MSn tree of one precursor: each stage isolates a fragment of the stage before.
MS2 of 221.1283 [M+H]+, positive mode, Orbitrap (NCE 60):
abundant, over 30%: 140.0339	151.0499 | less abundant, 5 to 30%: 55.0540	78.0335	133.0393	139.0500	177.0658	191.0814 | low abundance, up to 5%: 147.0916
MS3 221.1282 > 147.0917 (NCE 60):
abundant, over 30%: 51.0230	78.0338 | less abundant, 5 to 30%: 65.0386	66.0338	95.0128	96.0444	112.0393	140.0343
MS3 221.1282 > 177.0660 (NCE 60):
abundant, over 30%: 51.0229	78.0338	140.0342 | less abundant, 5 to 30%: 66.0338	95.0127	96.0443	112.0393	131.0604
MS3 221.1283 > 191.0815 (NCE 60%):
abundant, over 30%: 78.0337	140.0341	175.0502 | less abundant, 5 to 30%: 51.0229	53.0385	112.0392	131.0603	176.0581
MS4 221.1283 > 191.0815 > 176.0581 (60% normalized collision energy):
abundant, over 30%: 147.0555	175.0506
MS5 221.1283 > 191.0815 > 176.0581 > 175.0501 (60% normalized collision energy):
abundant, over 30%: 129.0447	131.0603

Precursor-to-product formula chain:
C12H17N2O2+ -(C3H6O2)-> C9H11N2+
C12H17N2O2+ -(C3H8)-> C9H9N2O2+
C12H17N2O2+ -(C2H6)-> C10H11N2O2+ -(CH3)-> C9H8N2O2+ -(H)-> C9H7N2O2+
1. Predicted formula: C12H16N2O2
2. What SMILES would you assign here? C1CC(C)CCN1c1ccc(C(=O)O)cn1
